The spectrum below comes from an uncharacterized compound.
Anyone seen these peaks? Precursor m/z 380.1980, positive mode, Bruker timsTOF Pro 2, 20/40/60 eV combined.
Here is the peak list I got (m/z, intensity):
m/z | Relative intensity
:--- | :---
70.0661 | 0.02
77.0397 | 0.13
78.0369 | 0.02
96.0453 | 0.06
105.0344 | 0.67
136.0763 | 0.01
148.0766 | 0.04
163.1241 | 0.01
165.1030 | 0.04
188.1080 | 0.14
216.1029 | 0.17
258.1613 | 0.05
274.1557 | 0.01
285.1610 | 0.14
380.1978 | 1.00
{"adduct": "[M+H]+", "formula": "C22H25N3O3", "smiles": "C1CN(C(=O)c2ccccc2)CCC1C(=O)N1CCC(Oc2ccccn2)C1", "name": "2-{[1-(1-benzoylpiperidine-4-carbonyl)pyrrolidin-3-yl]oxy}pyridine"}
